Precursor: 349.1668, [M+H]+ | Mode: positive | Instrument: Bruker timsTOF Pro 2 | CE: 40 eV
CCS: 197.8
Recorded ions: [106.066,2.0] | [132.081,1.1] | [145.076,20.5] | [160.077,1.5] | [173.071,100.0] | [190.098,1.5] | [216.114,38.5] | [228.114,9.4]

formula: C20H20N4O2
smiles: Cc1nc2cc(C(=O)NC3CCN(c4ccccc4)C3=O)ccc2n1C
